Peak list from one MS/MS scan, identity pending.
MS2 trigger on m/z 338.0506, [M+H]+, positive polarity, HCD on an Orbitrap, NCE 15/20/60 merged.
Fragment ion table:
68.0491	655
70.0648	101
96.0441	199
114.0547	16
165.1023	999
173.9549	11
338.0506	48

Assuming [M+H]+, subtracting the adduct gives 338.0506 - 1.0073 = 337.0433 Da for the neutral.
Allowing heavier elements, C14H16BrN3O2 fits at +2.2 ppm (RDBE 8).
The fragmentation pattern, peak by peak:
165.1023 C9H13N2O+, loss of C5H4BrNO
96.0441 C5H6NO+, loss of C9H11BrN2O
70.0648 C4H8N+, loss of C10H9BrN2O2; pyrrolinium (proline/pyrrolidine immonium)
68.0491 C4H6N+, loss of C10H11BrN2O2
Matched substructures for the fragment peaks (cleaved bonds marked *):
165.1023 *C1CCN(Cc2coc(C)n2)C1
96.0441 *Cc1coc(C)n1
70.0648 *C1CCN(*)C1
68.0491 *C1CCN(*)C1
Note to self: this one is Cc1nc(CN2CCC(Oc3ccncc3Br)C2)co1, C14H16BrN3O2.
